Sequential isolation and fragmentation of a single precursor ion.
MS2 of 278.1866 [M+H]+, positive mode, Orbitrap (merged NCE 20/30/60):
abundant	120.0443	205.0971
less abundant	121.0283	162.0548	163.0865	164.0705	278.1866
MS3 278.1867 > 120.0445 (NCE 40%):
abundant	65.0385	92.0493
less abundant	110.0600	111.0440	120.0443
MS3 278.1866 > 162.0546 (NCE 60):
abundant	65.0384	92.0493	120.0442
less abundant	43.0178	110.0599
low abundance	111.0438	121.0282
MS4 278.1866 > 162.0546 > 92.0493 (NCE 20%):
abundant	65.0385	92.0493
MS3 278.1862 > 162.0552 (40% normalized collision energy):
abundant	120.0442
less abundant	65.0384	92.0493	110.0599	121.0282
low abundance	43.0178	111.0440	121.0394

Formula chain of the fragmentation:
C15H24N3O2+ -(C8H18N2O)-> C7H6NO+
C15H24N3O2+ -(C6H16N2)-> C9H8NO2+ -(C3H2O2)-> C6H6N+
formula: C15H23N3O2
smiles: c1cc(C(=O)NCCN(CC)CC)ccc1NC(C)=O
name: N-Acetylprocainamide
